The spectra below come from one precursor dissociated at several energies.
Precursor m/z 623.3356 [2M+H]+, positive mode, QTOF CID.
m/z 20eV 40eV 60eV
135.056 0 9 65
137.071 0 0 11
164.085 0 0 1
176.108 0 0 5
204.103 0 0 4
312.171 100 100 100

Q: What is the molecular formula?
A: C18H21N3O2
Q: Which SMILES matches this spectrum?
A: CNc1ccc(C(=O)N2CCc3cccc(OC)c3CC2)cn1
Q: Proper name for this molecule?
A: 5-(6-methoxy-2,3,4,5-tetrahydro-1H-3-benzazepine-3-carbonyl)-N-methylpyridin-2-amine
